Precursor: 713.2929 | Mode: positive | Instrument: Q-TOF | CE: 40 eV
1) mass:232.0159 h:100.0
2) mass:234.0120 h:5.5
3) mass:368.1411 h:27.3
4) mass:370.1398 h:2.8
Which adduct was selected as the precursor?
[2M+Na]+
State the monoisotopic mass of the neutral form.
345.1511
Give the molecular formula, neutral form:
C18H23N3O2S
Elemental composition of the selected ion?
C36H46N6NaO4S2+
Functional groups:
ester; pyrazole; thiazole
Tentative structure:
C12CCC(C)(C(OC(=O)c3csc(-c4cnn(C)c4)n3)C1)C2(C)C
